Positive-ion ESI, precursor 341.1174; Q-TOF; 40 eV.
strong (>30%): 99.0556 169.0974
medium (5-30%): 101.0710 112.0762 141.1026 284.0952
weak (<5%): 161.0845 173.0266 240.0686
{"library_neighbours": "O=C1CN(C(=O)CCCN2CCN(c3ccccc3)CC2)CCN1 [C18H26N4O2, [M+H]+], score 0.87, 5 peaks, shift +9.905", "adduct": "[M+H]+", "neutral_mass": "340.1093", "formula": "C15H20N2O5S", "precursor_ion": "C15H21N2O5S+", "fragments": "284.0952 C13H18NO4S+, 169.0974 C8H13N2O2+, 112.0762 C6H10NO+, 101.0710 C4H9N2O+, 99.0556 C4H7N2O+", "smiles": "CS(=O)(=O)c1ccc(OCCCC(=O)N2CCNC(=O)C2)cc1"}
